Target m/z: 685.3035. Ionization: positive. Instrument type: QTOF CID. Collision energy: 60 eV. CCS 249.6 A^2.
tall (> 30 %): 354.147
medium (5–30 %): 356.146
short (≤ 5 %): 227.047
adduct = [2M+Na]+
formula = C14H25N3O4S
